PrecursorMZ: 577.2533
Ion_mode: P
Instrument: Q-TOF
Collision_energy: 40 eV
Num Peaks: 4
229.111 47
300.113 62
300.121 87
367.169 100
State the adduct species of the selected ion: [2M+Na]+
Elemental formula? C15H19NO4
What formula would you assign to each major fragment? 300.121 C15H19NNaO4+
